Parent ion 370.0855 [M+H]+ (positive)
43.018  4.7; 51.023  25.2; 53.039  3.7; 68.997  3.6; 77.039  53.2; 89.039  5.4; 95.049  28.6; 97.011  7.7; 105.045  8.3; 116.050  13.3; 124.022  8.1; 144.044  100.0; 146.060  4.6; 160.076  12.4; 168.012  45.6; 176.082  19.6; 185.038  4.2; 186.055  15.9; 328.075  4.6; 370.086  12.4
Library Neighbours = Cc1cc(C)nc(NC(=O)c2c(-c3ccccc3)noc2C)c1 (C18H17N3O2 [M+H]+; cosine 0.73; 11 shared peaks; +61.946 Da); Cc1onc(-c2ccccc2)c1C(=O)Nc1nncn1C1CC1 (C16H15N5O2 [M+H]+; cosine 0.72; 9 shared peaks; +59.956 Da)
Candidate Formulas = C18H15N3O4S (-0.3 ppm), C16H9F2N7O2 (-1.0 ppm), C14H19F3NO3PS (+1.9 ppm), C10H14ClF2N7O4 (+5.0 ppm); 70 CHNOPSFCl formulas within 5 ppm
Formula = C18H15N3O4S
Smiles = CC(=NNC(=O)c1c(-c2ccccc2)noc1C)c1ccc(C(=O)O)s1
Name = 5-{N-[(5-methyl-3-phenyl-4-isoxazolyl)carbonyl]ethanehydrazonoyl}-2-thiophenecarboxylic acid
Instrument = Orbitrap ID-X, MSn scans merged into one pseudo-MS2
Collision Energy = stepped or merged NCE 20/30/40/60
